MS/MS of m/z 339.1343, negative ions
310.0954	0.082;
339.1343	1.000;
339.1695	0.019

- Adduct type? [M-H]-
- What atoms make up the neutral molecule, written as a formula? C19H20N2O4
- PRECURSOR_FORMULA: C19H19N2O4-
- Report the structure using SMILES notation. CCOc1ccc(-c2n[nH]c(C)c2Oc2cccc(OC)c2)c(O)c1
- MS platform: Orbitrap ID-X
- Which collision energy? NCE 20%
